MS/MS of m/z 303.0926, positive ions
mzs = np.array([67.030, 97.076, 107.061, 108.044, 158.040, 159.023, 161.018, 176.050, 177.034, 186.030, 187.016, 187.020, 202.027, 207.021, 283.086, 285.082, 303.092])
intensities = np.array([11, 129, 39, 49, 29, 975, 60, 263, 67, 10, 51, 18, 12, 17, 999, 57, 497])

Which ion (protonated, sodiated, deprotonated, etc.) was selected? [M+H]+. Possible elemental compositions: C9H9F3N8O (+0.6 ppm), C11H15FN4O3S (+1.4 ppm), C11H18N4O2S2 (-5.9 ppm), C9H12F2N8S (-6.8 ppm), C11H10N8O3 (-7.5 ppm); 56 CHNOPSFCl formulas within 10 ppm. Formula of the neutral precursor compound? C11H15FN4O3S. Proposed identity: N-[5-(2-fluoropropan-2-yl)-1,2-oxazol-3-yl]-1,5-dimethyl-1H-pyrazole-4-sulfonamide. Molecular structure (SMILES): O=S(=O)(Nc1cc(C(C)(C)F)on1)c1cnn(C)c1C. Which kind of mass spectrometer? Bruker timsTOF Pro 2. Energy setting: 20 eV. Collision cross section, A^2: 168.0.
